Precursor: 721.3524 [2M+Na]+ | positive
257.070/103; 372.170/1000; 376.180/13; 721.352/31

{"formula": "C18H24FN3O3", "instrument": "Bruker timsTOF Pro 2", "collision_energy": "stepped 20/40/60 eV", "ccs": "250.7"}
